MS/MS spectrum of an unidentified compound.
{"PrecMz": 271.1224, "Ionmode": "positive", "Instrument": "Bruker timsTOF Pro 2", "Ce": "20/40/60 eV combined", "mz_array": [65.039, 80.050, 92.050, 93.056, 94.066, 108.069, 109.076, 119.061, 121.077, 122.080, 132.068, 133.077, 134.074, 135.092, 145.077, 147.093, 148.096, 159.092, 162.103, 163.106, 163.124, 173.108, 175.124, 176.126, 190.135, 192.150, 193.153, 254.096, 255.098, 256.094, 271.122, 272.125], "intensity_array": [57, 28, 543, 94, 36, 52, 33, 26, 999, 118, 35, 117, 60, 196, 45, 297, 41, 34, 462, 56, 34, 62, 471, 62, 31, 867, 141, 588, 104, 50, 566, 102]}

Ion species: [M+H]+. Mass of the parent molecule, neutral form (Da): 270.1150. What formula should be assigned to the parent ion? C11H19N4O2S+. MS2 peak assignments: 254.096 C11H16N3O2S+, 192.150 C11H18N3+, 175.124 C11H15N2+, 162.103 C9H12N3+, 147.093 C9H11N2+, 135.092 C8H11N2+, 121.077 C7H9N2+, 92.050 C6H6N+. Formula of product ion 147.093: C9H11N2+. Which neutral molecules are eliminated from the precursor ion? H3N (ammonia) to 254.096. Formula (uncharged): C11H18N4O2S. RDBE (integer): 5. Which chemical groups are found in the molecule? aniline nitrogen; sulfonamide; pyridine; piperidine. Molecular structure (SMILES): Cc1cccc(N2CCC(NS(N)(=O)=O)CC2)n1.
